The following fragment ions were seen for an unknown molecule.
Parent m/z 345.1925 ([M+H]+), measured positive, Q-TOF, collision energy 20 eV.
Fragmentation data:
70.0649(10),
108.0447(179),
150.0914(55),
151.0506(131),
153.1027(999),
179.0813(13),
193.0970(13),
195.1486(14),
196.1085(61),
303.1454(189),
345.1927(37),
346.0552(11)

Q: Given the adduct [M+H]+, what is the neutral mass? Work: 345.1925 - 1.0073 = 344.1852 Da.
43 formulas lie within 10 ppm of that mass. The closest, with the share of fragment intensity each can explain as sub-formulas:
C18H24N4O3 +1.1 ppm, 99%
C13H25ClN8O +3.6 ppm, 99%
C12H25N8O2P +4.1 ppm, 99%
Equal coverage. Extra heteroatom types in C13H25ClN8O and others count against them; C18H24N4O3 stands (+1.1 ppm, RDBE 9).
Fragment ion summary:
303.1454 C15H19N4O3+, loss of propene (C3H6)
196.1085 C9H14N3O2+, loss of C9H11NO
153.1027 C8H13N2O+, loss of C10H12N2O2
151.0506 C7H7N2O2+, loss of C11H18N2O
108.0447 C6H6NO+, loss of C12H19N3O2
Pieces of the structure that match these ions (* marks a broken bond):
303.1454 *Oc1ncccc1CNC(=O)N1CCCC1c1cc(C)no1
196.1085 *NC(=O)N1CCCC1c1cc(C)no1
153.1027 *N1CCCC1c1cc(C)no1
151.0506 *Oc1ncccc1CNC(*)=O
Answer: C18H24N4O3, Cc1cc(C2CCCN2C(=O)NCc2cccnc2OC(C)C)on1
